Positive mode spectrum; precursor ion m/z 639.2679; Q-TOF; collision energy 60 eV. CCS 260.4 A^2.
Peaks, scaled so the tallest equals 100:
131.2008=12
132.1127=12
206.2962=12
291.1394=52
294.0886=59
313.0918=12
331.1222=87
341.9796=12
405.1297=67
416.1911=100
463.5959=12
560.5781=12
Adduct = [2M+Na]+
Neutral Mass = 308.1386
Formula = C16H16N6O
Smiles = CCn1c(NC(=O)c2cc(C)n(C)n2)nc2cc(C#N)ccc21
